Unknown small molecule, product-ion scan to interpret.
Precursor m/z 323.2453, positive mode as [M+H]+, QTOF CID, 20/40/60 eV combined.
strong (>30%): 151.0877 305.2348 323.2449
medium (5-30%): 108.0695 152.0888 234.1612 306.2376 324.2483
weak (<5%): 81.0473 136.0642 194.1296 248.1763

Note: [M+H]+ assumed; M = 323.2453 - 1.0073 = 322.2380 Da.
Considering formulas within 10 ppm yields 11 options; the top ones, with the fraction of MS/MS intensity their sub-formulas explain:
C17H30N4O2 +3.6 ppm, 86%
C12H31ClN8 +6.2 ppm, 51%
C12H28F2N8 -7.7 ppm, 52%
With C17H30N4O2, the peak at m/z 305.2348 becomes C17H29N4O+; with C12H28F2N8 it stays unassigned.
With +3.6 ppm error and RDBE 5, C17H30N4O2 fits the fragments better than the alternatives.
Explained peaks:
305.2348 C17H29N4O+, loss of water (H2O)
248.1763 C14H22N3O+, loss of C3H9NO
234.1612 C13H20N3O+, loss of C4H11NO
194.1296 C10H16N3O+, loss of C7H15NO
151.0877 C8H11N2O+, loss of C9H20N2O
136.0642 C7H8N2O+, loss of C10H23N2O
108.0695 C6H8N2+, loss of C11H23N2O2
81.0473 C4H5N2+, loss of C13H26N2O2
Fragment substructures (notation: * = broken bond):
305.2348 *C(C)(C)CN1CCN(C(=O)c2cc(C(C)C)nn2C)C(C)C1
234.1612 *CCN(C(=O)c1cc(C(C)C)nn1C)C(C)C*
151.0877 *C(=O)c1cc(C(C)C)nn1C
81.0473 *c1cc(*)n(C)n1
The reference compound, CC(C)c1cc(C(=O)N2CCN(CC(C)(C)O)CC2C)n(C)n1, has the formula C17H30N4O2.
This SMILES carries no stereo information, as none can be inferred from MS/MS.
